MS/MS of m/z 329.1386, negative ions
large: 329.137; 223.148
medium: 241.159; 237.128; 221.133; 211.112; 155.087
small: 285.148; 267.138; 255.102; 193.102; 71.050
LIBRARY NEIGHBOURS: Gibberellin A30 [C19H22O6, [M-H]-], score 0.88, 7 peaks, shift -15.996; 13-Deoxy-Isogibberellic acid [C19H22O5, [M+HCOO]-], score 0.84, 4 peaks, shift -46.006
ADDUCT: [M-H]-
CANDIDATE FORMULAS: C19H22O5 (-2.6 ppm), C15H18F4N4 (-2.7 ppm), C10H21F3N6OS (+2.8 ppm), C12H27FN2O3S2 (+3.5 ppm), C12H27O8P (+4.6 ppm); 24 CHNOPSFCl formulas within 5 ppm
FORMULA: C19H22O5
FRAGMENTS: 267.138 C18H19O2-, 255.102 C16H15O3-, 241.159 C17H21O-, 237.128 C17H17O-, 223.148 C17H19-, 221.133 C17H17-, 211.112 C15H15O-, 155.087 C12H11-
CLASS: Prenol lipids / Diterpenoids
NP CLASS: Terpenoids; Diterpenoids; Gibberellins
SMILES: C=C1CC23CC1CCC2C12C=CC(O)C(C)(C(=O)O1)C2C3C(=O)O
NAME: Gibberellin A7
REPORTED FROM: Fusarium fujikuroi, Pseudotsuga menziesii
INSTRUMENT: Orbitrap ID-X
COLLISION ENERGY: stepped or merged NCE 20/30/60
